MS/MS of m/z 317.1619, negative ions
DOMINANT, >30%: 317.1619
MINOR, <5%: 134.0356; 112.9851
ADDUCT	[M-H]-
CANDIDATE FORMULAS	C16H22N4O3 (0.0 ppm), C14H24F2N4S (+0.6 ppm), C16H30O2S2 (+1.4 ppm), C9H22N10OS (-2.2 ppm); 14 CHNOPSFCl formulas within 5 ppm
FORMULA	C16H22N4O3
PRECURSOR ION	C16H21N4O3-
SMILES	C(OCCC)C(=O)N1CCC(n2c(=O)[nH]c3cccnc32)CC1
INSTRUMENT	Orbitrap ID-X
COLLISION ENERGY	NCE 20%
